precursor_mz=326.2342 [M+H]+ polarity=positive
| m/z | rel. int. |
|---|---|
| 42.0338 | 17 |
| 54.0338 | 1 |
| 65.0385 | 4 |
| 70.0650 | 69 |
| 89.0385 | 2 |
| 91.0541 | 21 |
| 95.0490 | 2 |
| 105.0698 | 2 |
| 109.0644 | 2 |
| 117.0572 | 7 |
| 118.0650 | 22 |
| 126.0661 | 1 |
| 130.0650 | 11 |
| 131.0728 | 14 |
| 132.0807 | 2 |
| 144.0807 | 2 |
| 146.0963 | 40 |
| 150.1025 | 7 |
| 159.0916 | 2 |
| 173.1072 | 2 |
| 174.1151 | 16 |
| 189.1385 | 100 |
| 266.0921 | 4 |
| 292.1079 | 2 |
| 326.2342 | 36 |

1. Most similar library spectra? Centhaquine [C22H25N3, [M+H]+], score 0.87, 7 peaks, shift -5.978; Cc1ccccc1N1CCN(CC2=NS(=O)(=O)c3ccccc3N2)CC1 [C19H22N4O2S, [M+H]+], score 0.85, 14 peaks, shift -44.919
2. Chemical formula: C19H27N5
3. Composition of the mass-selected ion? C19H28N5+
4. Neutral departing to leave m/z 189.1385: C7H11N3
5. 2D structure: c12nnc(CCN3CCN(c4ccccc4C)CC3)n1CCCC2
6. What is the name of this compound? Dapiprazole
7. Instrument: Orbitrap ID-X, MSn scans merged into one pseudo-MS2
8. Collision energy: merged NCE 20/30/40/60
